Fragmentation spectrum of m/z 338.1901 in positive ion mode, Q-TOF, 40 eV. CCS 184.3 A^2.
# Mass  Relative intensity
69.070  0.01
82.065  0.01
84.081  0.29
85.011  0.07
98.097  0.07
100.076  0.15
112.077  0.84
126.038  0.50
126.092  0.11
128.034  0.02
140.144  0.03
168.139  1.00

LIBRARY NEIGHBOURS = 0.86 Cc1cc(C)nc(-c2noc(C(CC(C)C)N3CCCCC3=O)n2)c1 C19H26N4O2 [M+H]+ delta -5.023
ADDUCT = [M+H]+
NEUTRAL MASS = 337.1824
FORMULA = C17H27N3O2S
PRECURSOR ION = C17H28N3O2S+
DIAGNOSTIC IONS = 84.081 = tetrahydropyridinium (piperidine type)
SMILES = CC(C)CC(C(=O)NCc1sc(C)nc1C)N1CCCCC1=O
NAME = N-[(2,4-dimethyl-1,3-thiazol-5-yl)methyl]-4-methyl-2-(2-oxopiperidin-1-yl)pentanamide
